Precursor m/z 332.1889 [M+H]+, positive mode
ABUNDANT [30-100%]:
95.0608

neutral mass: 331.1808
formula: C17H22FN5O
fragments: 95.0608 C5H7N2+
smiles: CN(CC1CC(F)CN1Cc1cnn(C)c1)C(=O)c1ccncc1
instrument: Bruker timsTOF Pro 2
collision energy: 60 eV
ccs: 178.0
